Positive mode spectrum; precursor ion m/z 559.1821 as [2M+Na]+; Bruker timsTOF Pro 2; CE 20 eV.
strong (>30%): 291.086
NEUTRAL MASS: 268.0960
FORMULA: C14H12N4O2
FRAGMENTS: 291.086 C14H12N4NaO2+
